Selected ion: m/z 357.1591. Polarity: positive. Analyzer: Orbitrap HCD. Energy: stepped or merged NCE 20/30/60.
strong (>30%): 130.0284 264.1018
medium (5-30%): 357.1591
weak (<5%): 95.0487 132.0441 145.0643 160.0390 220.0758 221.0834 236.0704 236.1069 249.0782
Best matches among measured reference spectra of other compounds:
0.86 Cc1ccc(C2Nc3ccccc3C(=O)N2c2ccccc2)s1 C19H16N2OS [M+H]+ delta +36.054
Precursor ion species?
[M+H]+
Proposed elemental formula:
C23H20N2O2
Annotation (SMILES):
CC1Cc2cc(C3Nc4ccccc4C(=O)N3c3ccccc3)ccc2O1
